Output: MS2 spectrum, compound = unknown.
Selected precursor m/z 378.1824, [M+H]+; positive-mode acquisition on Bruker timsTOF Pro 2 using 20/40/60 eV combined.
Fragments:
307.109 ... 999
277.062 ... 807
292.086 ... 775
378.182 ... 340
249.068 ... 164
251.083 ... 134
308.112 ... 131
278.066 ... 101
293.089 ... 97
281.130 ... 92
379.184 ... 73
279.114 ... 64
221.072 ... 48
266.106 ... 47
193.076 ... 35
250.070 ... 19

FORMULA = C22H23N3O3
NAME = N-(cyclopropylmethyl)-3-(2,5-dimethoxyphenyl)-1-phenyl-1H-pyrazole-4-carboxamide
SMILES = COc1ccc(OC)c(-c2nn(-c3ccccc3)cc2C(=O)NCC2CC2)c1
